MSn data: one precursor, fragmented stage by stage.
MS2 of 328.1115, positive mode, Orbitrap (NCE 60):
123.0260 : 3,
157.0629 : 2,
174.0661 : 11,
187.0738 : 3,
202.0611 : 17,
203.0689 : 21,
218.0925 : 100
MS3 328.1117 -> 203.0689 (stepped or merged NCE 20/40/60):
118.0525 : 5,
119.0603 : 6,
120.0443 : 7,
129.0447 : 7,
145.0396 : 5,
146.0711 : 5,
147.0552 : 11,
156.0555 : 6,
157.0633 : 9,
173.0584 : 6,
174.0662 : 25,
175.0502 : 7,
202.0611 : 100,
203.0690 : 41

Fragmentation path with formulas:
C17H18N3O2S+ -(C7H9S)-> C10H9N3O2+
The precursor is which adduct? [M+H]+. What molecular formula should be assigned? C17H17N3O2S. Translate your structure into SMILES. COc1cc2ncnc(N3CCc4sccc4C3)c2cc1OC.
